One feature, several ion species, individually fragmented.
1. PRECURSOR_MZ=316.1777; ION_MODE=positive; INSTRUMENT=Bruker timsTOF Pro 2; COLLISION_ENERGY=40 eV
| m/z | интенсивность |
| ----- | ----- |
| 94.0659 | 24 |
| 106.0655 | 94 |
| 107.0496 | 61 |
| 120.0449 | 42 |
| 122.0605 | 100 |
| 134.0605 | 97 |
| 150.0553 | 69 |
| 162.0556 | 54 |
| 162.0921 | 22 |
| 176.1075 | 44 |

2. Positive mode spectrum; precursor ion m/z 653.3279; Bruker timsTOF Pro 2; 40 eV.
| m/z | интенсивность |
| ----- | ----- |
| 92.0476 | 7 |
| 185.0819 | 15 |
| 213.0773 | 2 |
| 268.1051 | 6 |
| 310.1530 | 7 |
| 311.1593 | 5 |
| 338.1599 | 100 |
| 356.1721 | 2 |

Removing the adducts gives 315.1704 from 316.1777 as [M+H]+; 315.1693 from 653.3279 as [2M+Na]+.
{"formula": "C16H21N5O2", "fragments": "from the [M+H]+ precursor, 150.0553 C8H8NO2+; 134.0605 C8H8NO+; 122.0605 C7H8NO+; 107.0496 C7H7O+; 106.0655 C7H8N+", "smiles": "CCC1CN(C(=O)Cn2nnnc2C(C)C)c2ccccc2O1"}
